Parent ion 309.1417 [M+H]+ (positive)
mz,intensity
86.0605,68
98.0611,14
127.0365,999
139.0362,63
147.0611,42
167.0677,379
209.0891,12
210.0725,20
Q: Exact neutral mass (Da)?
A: 308.1336
Q: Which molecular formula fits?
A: C16H18F2N2O2
Q: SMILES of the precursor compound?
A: C1CN(C(=O)C2(c3c(F)cccc3F)CCC2)CCNC1=O
Q: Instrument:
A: Bruker timsTOF Pro 2
Q: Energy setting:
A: 40 eV
Q: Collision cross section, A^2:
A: 161.1
